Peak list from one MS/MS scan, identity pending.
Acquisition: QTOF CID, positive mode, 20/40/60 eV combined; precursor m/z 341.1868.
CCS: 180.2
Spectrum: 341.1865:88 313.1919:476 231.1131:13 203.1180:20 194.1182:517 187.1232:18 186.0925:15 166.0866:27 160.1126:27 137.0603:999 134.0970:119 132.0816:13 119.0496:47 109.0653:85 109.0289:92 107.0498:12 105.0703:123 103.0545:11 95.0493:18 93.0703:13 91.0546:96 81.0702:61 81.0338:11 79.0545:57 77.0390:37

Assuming [M+H]+, what neutral mass results? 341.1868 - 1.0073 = 340.1795 Da.
The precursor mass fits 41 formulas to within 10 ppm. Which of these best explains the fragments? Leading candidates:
C17H25FN2O4 -0.9 ppm, 83%
C20H24N2O3 +2.4 ppm, 100%
C15H25ClN6O +5.0 ppm, 99%
C14H25N6O2P +5.5 ppm, 100%
C13H21FN8O2 +7.0 ppm, 84%
Fragment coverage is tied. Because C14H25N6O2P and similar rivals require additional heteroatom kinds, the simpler C20H24N2O3 is chosen (+2.4 ppm; RDBE 10).
Major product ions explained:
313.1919 C19H25N2O2+, loss of carbon monoxide (CO)
194.1182 C11H16NO2+, loss of C9H9NO
137.0603 C8H9O2+, loss of C12H16N2O
134.0970 C9H12N+, loss of C11H13NO3
105.0703 C8H9+, loss of C12H16N2O3
The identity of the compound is CC(C)c1ccoc1C(=O)N1CCCNC(=O)C1Cc1ccccc1, formula C20H24N2O3.
